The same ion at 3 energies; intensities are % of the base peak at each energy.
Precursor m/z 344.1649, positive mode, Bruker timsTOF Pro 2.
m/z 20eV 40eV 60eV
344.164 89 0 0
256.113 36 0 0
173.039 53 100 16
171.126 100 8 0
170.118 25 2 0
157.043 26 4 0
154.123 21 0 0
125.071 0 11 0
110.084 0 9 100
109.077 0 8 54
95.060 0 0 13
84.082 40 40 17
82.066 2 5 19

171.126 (C9H17NO2+) rules the low-energy spectrum, and 110.084 (C6H10N2+) rules the high-energy one.
Which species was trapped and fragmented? [M+H]+
Major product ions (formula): 256.113 C11H18N3O2S+; 171.126 C9H17NO2+; 170.118 C9H16NO2+; 157.043 C6H9N2OS+; 154.123 C9H16NO+; 110.084 C6H10N2+; 109.077 C6H9N2+; 95.060 C5H7N2+
Suggest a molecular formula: C15H25N3O4S
Connectivity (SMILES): Cc1nn(C)c(C)c1S(=O)(=O)N1CC(C)(C)OC2(CCOC2)C1
